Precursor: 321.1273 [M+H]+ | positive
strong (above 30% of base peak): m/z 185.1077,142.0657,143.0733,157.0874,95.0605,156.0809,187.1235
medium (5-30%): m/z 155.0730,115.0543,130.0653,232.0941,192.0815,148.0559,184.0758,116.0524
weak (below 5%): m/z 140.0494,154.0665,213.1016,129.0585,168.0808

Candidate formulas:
C16H20N2O3S (+1.7 ppm), C12H19F2N4O2P (-4.2 ppm), C13H19ClF2N4O (-4.8 ppm), C16H20F4S (-6.8 ppm), C17H21O4P (+7.1 ppm); 55 CHNOPSFCl formulas within 10 ppm
Neutral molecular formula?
C16H20N2O3S
Product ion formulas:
187.1235 C12H15N2+, 185.1077 C12H13N2+, 156.0809 C11H10N+, 143.0733 C10H9N+, 142.0657 C10H8N+
Note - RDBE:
8
2D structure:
CCN(Cc1ccc2ccccc2n1)C(=O)C(C)S(C)(=O)=O
MS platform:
Bruker timsTOF Pro 2
CE:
40 eV
CCS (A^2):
168.1
